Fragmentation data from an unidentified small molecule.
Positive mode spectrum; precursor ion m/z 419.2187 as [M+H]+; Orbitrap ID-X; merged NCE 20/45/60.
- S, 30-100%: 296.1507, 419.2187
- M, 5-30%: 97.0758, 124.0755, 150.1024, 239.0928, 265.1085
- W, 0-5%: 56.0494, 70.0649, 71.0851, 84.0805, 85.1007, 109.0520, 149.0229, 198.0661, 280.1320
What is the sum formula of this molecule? C23H26N6O2. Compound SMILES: COc1ccccc1NC(=O)Nc1cccc(-c2ccc(N3CCN(C)CC3)nn2)c1.
